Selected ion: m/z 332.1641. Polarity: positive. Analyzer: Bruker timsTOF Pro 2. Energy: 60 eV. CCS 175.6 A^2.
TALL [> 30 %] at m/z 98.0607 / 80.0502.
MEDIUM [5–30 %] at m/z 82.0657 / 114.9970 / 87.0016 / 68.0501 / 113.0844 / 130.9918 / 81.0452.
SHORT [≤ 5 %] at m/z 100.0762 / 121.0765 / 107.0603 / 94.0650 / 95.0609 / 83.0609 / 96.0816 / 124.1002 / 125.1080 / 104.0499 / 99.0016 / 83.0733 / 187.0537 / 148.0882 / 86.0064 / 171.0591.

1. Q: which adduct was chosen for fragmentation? [M+H]+
2. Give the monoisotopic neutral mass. 331.1566
3. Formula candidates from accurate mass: C12H19F2N7O2 (0.0 ppm), C14H25N3O4S (+0.7 ppm), C17H22ClN5 (+1.4 ppm), C11H24ClF2N5O2 (-5.5 ppm); 43 CHNOPSFCl formulas within 10 ppm
4. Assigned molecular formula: C14H25N3O4S
5. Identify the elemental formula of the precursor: C14H26N3O4S+
6. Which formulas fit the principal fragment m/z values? 114.9970 C3H3N2OS+, 98.0607 C5H8NO+, 87.0016 C2H3N2S+, 82.0657 C5H8N+, 80.0502 C5H6N+
7. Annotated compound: 4-{[(2S,4S)-4-methoxy-2-(methoxymethyl)pyrrolidin-1-yl]sulfonyl}-1-(2-methylpropyl)-1H-imidazole
8. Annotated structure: COCC1CC(OC)CN1S(=O)(=O)c1cn(CC(C)C)cn1
